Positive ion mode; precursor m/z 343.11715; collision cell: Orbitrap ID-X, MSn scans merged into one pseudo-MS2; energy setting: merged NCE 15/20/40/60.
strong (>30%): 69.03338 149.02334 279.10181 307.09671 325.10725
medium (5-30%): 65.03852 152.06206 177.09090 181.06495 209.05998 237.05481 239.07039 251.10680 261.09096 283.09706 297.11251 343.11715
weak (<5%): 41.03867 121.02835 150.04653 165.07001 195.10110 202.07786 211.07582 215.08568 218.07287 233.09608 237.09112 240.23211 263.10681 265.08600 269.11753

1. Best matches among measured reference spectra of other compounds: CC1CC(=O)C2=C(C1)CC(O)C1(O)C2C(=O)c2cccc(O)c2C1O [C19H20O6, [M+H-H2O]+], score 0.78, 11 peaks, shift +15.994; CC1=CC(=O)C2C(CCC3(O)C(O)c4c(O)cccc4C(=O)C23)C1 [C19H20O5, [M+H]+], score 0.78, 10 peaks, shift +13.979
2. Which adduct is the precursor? [M+H-H2O]+
3. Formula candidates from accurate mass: C19H20O7 (-1.3 ppm), C10H22F2N6O2S2 (-2.6 ppm), C15H17ClN8O (-2.6 ppm), C13H25ClO9 (+4.8 ppm); 53 CHNOPSFCl formulas within 5 ppm
4. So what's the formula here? C19H20O7
5. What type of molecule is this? Benzenoids > Tetralins
6. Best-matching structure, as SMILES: CC1CC(=O)C2C(O)(C1)CC(O)C13OC21C(=O)c1cccc(O)c1C3O
